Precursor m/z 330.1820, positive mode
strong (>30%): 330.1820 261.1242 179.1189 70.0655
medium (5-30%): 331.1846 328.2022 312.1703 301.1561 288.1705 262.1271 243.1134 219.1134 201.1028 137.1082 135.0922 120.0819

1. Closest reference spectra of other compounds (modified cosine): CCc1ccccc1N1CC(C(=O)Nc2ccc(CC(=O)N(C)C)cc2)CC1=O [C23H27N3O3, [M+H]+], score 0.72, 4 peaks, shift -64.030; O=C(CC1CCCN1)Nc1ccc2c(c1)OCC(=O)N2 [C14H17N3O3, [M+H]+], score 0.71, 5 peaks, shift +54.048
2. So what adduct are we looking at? [M+H]+
3. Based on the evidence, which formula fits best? C18H23N3O3
4. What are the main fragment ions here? 261.1242 C14H17N2O3+; 179.1189 C10H15N2O+; 70.0655 C4H8N+
5. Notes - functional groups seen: amide, lactam, benzene ring
6. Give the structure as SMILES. CC(=O)Nc1c(C)ccc(NC(=O)C2CC(=O)N(C3CC3)C2)c1C
7. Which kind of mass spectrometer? Bruker timsTOF Pro 2
8. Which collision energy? stepped 20/40/60 eV
9. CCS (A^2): 171.9
